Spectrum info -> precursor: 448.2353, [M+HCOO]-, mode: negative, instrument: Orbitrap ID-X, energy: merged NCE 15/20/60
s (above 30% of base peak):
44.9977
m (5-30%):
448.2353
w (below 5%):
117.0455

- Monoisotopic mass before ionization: 403.2372
- Formula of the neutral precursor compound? C24H29N5O
- Rings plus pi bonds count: 13
- Predicted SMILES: O=C(NCc1cccc(Cn2cnc3ccccc32)c1)NC1CCN2CCCC2C1
